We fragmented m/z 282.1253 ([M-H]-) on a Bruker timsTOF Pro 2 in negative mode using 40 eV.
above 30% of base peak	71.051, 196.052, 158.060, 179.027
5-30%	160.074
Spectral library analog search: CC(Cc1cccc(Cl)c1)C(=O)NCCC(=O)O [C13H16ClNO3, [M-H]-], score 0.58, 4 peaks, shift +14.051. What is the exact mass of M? 283.1339. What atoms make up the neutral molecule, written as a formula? C15H22ClNO2. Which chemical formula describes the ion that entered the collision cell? C15H21ClNO2-. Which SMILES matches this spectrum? CC(Cc1cccc(Cl)c1)C(=O)NCC(C)(C)CO. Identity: 3-(3-chlorophenyl)-N-(3-hydroxy-2,2-dimethylpropyl)-2-methylpropanamide.
